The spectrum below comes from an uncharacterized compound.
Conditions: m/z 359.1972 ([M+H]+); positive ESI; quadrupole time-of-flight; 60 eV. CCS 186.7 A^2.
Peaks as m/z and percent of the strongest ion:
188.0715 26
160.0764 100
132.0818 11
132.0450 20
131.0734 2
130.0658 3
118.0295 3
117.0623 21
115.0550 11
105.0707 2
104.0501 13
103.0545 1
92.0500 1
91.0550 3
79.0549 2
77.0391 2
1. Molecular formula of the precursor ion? C20H27N2O4+
2. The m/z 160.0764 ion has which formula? C10H10NO+
3. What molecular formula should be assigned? C20H26N2O4
4. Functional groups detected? amide, lactam, benzene ring, morpholine
5. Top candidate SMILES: CC1CN(C(=O)c2cccc(N3CCCC3=O)c2)CC2(CCOCC2)O1
